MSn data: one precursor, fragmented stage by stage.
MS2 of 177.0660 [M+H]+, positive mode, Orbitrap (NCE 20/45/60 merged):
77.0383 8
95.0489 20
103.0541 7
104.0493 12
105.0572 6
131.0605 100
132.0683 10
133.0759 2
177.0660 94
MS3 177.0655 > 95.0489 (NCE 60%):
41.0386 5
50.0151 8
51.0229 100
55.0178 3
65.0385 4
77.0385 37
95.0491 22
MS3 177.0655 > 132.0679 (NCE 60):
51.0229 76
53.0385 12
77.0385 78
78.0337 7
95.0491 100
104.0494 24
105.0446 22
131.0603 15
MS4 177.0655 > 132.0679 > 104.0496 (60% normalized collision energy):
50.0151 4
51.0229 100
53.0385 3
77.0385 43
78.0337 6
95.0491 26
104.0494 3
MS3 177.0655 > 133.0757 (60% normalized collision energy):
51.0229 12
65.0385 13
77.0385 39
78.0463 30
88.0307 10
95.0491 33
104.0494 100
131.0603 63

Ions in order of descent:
C9H9N2O2+ -(CHO2)-> C8H8N2+ -(CH2N)-> C7H6N+
C9H9N2O2+ -(CO2)-> C8H9N2+
FORMULA	C9H8N2O2
SMILES	O=C(O)Cc1ccc2cn[nH]c2c1
NAME	2-(1H-indazol-6-yl)acetic acid
